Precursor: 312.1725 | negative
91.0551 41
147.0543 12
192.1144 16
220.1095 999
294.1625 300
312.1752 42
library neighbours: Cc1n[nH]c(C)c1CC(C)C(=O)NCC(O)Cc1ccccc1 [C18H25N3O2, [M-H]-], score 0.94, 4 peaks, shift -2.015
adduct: [M-H]-
formula: C18H23N3O2
precursor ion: C18H22N3O2-
fragments: 294.1625 C18H20N3O-; 220.1095 C11H14N3O2-; 91.0551 C7H7-
neutral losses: H2O (water) to 294.1625, C7H8 (toluene) to 220.1095
rdbe: 9
groups: amide; alcohol; benzene ring; imidazole
smiles: CC(NC(=O)C1CCn2ccnc2C1)C(O)Cc1ccccc1
instrument: Bruker timsTOF Pro 2
collision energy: 20 eV
ccs: 180.2
